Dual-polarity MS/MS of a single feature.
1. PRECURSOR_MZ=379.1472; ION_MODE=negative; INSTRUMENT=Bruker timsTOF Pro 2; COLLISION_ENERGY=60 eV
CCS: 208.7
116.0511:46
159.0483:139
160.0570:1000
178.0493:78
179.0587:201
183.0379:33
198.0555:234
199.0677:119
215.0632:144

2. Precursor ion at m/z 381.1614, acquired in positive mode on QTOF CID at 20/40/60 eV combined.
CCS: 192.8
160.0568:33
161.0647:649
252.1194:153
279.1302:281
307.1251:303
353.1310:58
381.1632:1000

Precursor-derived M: 380.1545 from 379.1472 as [M-H]-; 380.1541 from 381.1614 as [M+H]+.
Formula	C22H21FN2O3
Fragments	from the [M+H]+ precursor, 353.1310 C20H18FN2O3+, 307.1251 C19H16FN2O+, 279.1302 C18H16FN2+, 161.0647 C10H8FN+, 160.0568 C10H7FN+
Smiles	CCOC(=O)C(Cc1ccccc1)NC(=O)c1cc(C)nc2cc(F)ccc12
